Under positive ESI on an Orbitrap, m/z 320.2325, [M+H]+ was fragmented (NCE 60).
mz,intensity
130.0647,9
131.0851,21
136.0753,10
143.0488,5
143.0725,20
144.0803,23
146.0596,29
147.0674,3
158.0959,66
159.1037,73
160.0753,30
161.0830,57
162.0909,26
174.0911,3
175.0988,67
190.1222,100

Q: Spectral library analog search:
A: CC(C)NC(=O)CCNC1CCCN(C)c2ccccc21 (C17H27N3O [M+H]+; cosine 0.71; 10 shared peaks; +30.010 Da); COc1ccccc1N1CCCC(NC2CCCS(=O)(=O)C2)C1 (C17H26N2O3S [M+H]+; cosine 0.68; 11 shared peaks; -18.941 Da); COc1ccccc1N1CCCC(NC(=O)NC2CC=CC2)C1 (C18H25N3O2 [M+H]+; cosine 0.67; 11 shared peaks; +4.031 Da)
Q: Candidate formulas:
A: C13H30ClN7 (+0.3 ppm), C18H29N3O2 (-2.4 ppm), C11H26FN9O (+2.5 ppm), C11H29N9S (-4.5 ppm)
Q: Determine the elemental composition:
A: C18H29N3O2
Q: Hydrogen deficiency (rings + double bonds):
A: 6
Q: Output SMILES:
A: COc1c(N)ccc2c1CCCC(N1CCN(CCO)CC1)C2
